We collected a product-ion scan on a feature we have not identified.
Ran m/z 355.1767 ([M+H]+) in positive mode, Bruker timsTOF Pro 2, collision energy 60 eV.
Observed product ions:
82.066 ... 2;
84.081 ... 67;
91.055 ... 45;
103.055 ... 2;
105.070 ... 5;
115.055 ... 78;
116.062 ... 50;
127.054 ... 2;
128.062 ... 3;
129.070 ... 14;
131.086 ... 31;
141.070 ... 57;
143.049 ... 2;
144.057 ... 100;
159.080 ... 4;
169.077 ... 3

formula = C19H22N4O3
name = rac-1-{1-[(1R,2R)-2-(3-methylphenyl)cyclopropanecarbonyl]piperidin-3-yl}-1H-1,2,3-triazole-4-carboxylic acid
smiles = Cc1cccc(C2CC2C(=O)N2CCCC(n3cc(C(=O)O)nn3)C2)c1
